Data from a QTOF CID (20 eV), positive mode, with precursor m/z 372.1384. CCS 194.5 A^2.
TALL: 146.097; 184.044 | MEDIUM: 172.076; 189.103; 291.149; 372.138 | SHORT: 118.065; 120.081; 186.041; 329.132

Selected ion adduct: [M+H]+. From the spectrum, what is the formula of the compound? C19H21N3O3S. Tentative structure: c12ccccc1cc(C(=O)NC(C)c1ccc(S(N)(=O)=O)cc1)n2CC. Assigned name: 1-ethyl-N-[1-(4-sulfamoylphenyl)ethyl]-1H-indole-2-carboxamide.
